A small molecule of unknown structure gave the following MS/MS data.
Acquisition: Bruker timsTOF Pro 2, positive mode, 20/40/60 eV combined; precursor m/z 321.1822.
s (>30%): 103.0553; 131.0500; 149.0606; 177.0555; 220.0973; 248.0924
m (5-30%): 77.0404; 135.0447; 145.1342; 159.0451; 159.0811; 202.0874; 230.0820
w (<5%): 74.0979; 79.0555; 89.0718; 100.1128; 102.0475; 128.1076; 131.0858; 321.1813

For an [M+H]+ ion, the uncharged species has mass 321.1822 - 1.0073 = 320.1749 Da.
Of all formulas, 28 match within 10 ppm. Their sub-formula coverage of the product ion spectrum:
C17H24N2O4 +4.1 ppm, 92%
C11H25N6O3P +7.3 ppm, 49%
C22H24O2 -8.5 ppm, 50%
C13H26FN4O2P -8.8 ppm, 42%
C10H21FN8O3 +8.9 ppm, 41%
The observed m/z 220.0973 matches C12H14NO3+, which is contained in C17H24N2O4 and absent from C22H24O2.
Fragment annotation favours C17H24N2O4, with a +4.1 ppm error and RDBE of 7.
The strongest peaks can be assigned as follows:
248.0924 C13H14NO4+, loss of C4H11N
220.0973 C12H14NO3+, loss of C5H11NO
177.0555 C10H9O3+, loss of C7H16N2O
159.0451 C10H7O2+, loss of C7H18N2O2
149.0606 C9H9O2+, loss of C8H16N2O2
131.0500 C9H7O+, loss of C8H18N2O3
103.0553 C8H7+, loss of C9H18N2O4
Rough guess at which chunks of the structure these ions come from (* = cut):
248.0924 *C(=O)C(C)NC(=O)CCc1ccccc1C(=O)O
220.0973 *C(C)NC(=O)CCc1ccccc1C(=O)O
177.0555 *C(=O)CCc1ccccc1C(=O)O
159.0451 *C(=O)CCc1ccccc1C(*)=O
Spectrum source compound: CC(NC(=O)CCc1ccccc1C(=O)O)C(=O)NC(C)(C)C, C17H24N2O4.
